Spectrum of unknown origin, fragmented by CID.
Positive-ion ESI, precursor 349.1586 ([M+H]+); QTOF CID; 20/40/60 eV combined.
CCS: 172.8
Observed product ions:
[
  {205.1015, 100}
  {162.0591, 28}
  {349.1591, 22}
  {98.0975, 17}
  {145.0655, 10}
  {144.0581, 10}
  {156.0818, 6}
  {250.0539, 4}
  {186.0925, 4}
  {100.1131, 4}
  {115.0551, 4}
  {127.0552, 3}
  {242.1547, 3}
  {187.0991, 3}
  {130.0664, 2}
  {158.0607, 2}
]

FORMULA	C18H24N2O3S
SMILES	C1CCCCCN1S(=O)(=O)NCCOc1cccc2ccccc12
